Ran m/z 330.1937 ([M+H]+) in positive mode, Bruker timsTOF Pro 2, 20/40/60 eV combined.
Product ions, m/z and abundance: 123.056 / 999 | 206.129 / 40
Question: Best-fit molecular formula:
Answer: C17H23N5O2
Question: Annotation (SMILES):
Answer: Cc1c(C(=O)N2CCCCC2c2nnc(C3CCC3)o2)cnn1C
